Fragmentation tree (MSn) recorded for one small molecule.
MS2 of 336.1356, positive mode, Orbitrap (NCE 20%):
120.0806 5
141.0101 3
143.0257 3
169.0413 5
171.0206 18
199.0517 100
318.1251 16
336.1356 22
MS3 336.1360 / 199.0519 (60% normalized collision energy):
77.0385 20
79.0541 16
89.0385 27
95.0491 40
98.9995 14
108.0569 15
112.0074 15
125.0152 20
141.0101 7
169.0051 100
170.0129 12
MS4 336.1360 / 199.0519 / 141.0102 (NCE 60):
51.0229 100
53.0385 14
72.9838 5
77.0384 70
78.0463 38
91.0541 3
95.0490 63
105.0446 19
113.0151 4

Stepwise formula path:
C18H23ClNO3+, minus C8H11NO gives C10H12ClO2+, minus C3H6O gives C7H6ClO+
Which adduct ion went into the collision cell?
[M+H]+
From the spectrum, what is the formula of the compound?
C18H22ClNO3
SMILES:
CCOc1c(CNCC(O)c2ccccc2)cc(Cl)cc1OC
